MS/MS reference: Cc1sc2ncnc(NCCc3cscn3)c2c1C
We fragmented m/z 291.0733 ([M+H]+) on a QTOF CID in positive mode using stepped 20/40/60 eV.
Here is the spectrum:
85.011, 182; 112.022, 560 (C5H6NS+); 163.033, 80 (C8H7N2S+); 180.059, 108 (C8H10N3S+); 192.059, 92 (C9H10N3S+); 291.074, 1000 (C13H15N4S2+)
